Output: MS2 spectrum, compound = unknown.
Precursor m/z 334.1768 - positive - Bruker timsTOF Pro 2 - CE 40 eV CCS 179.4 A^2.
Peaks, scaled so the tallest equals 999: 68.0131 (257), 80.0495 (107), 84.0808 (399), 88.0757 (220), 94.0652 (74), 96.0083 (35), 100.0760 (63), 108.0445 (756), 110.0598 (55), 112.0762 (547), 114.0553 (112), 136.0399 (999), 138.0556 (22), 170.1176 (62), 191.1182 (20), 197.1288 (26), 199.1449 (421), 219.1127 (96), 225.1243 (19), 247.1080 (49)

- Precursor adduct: [M+H]+
- From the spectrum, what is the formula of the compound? C17H23N3O4
- Which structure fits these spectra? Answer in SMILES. C1CCN(C(=O)c2conc2C2CC2)CC1C(=O)N1CCOCC1
- Which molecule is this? 4-[1-(3-cyclopropyl-1,2-oxazole-4-carbonyl)piperidine-3-carbonyl]morpholine
